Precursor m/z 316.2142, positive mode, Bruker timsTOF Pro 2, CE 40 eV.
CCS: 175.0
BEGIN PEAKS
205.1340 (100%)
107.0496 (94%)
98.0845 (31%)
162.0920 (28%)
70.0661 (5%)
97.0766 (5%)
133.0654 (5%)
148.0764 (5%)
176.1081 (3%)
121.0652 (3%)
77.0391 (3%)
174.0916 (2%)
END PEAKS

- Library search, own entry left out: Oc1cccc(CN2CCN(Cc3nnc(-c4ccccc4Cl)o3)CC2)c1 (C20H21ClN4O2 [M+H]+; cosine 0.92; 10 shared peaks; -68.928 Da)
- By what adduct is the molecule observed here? [M+H]+
- What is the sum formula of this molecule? C17H25N5O
- What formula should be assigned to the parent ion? C17H26N5O+
- Structure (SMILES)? CCc1nnc(CN2CCN(Cc3cccc(O)c3)CC2)n1C
